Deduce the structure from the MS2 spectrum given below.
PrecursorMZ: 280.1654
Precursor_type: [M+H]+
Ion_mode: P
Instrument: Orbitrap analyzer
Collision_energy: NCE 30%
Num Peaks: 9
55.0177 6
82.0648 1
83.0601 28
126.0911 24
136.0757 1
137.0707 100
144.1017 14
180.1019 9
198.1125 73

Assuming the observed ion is [M+H]+, M is 280.1654 - 1.0073 = 279.1581 Da.
Exam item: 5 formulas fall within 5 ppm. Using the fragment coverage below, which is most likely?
C12H23F2N3S +0.2 ppm, 40%
C14H21N3O3 -0.6 ppm, 100%
C9H22ClN7O +2.5 ppm, 27%
C8H22N7O2P +3.1 ppm, 32%
C11H22FN3O4 -4.7 ppm, 28%
With C14H21N3O3, the peak at m/z 137.0707 becomes C7H9N2O+; with C12H23F2N3S it stays unassigned.
Scoring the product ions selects C14H21N3O3 (mass error -0.6 ppm, RDBE 6).
Breaking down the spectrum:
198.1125 C10H16NO3+, loss of C4H6N2
180.1019 C10H14NO2+, loss of C4H8N2O
144.1017 C7H14NO2+, loss of C7H8N2O
137.0707 C7H9N2O+, loss of C7H13NO2
126.0911 C7H12NO+, loss of C7H10N2O2
83.0601 C4H7N2+, loss of C10H15NO3
55.0177 C3H3O+, loss of C11H19N3O2
Spectrum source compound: Cc1cnn(CCC(=O)N2CCC(CC(=O)O)CC2)c1, C14H21N3O3.
